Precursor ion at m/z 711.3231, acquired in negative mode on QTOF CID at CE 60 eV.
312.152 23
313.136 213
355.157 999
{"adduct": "[2M-H]-", "formula": "C19H21FN4O2", "fragments": "355.157 C19H20FN4O2-", "rdbe": "11", "smiles": "Nc1nc(O)cc(C2CCN(C(=O)C3(Cc4ccccc4F)CC3)C2)n1"}
